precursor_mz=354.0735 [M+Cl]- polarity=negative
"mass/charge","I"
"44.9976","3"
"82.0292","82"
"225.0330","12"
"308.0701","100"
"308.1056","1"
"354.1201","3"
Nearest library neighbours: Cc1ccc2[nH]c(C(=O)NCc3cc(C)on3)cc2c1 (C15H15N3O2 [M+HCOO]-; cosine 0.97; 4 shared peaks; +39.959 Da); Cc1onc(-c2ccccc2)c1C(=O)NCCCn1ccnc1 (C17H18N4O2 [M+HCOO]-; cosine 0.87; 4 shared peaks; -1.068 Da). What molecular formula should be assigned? C17H18FNO2S. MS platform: Orbitrap ID-X. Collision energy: NCE 20%.
